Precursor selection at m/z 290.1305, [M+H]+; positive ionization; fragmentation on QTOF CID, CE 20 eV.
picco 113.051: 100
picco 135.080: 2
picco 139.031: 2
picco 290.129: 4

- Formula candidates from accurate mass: C10H19F4N3S (-1.2 ppm), C15H16FN3O2 (+2.0 ppm), C10H17ClFN7 (+4.9 ppm); 25 CHNOPSFCl formulas within 10 ppm
- Chemical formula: C15H16FN3O2
- Assign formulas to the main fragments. 113.051 C5H6FN2+
- From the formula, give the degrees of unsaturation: 9
- What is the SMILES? COCC(NC(=O)Nc1ccncc1F)c1ccccc1
